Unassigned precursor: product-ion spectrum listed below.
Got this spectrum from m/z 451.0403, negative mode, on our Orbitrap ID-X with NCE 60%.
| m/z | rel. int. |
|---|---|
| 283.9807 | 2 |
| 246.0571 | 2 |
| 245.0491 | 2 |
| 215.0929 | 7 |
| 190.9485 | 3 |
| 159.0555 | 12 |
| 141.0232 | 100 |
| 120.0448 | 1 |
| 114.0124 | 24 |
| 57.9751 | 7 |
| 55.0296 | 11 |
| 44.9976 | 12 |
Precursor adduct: [M+HCOO]-. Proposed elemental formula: C18H16Cl2N4OS. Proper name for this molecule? N-({5-[(3,4-dichlorobenzyl)sulfanyl]-4-methyl-4H-1,2,4-triazol-3-yl}methyl)benzamide. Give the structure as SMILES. Cn1c(CNC(=O)c2ccccc2)nnc1SCc1ccc(Cl)c(Cl)c1.
